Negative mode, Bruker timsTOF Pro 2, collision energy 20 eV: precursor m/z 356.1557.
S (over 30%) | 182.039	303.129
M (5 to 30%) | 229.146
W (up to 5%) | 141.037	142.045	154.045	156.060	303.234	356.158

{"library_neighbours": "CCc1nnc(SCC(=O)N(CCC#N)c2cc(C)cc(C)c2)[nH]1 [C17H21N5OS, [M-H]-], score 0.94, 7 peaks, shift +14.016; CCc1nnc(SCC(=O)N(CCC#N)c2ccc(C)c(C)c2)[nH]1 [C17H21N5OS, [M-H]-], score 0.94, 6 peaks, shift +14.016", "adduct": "[M-H]-", "candidate_formulas": "C19H29Cl2NO (+1.0 ppm), C18H23N5OS (+1.8 ppm), C16H25FN3O3P (+3.4 ppm); 53 CHNOPSFCl formulas within 10 ppm", "formula": "C18H23N5OS", "fragments": "303.129 C15H19N4OS-, 182.039 C7H8N3OS-", "smiles": "CCCc1nnc(SCC(=O)N(CCC#N)c2cc(C)cc(C)c2)[nH]1"}
